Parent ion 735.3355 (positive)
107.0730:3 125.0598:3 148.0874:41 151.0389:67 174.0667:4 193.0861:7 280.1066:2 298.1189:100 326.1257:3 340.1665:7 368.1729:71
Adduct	[2M+H]+
Neutral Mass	367.1644
Formula	C19H21N5O3
Fragments	368.1729 C19H22N5O3+; 326.1257 C16H16N5O3+; 193.0861 C11H13O3+; 151.0389 C8H7O3+; 125.0598 C7H9O2+
Groups	amide; methoxy; benzene ring
Smiles	COc1ccc(C(=O)Nc2cc(-n3cnnn3)ccc2C)c(OC(C)C)c1
Instrument	Bruker timsTOF Pro 2
Collision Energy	20/40/60 eV combined
Ccs	257.8
